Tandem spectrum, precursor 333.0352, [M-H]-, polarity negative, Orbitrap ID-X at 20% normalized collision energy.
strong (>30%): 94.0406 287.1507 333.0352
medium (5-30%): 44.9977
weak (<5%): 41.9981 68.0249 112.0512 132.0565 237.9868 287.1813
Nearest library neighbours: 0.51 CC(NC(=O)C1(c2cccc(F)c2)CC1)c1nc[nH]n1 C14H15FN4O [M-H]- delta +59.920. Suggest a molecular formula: C14H15BrN4O. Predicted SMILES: CC(NC(=O)C1(c2cccc(Br)c2)CC1)c1ncn[nH]1.
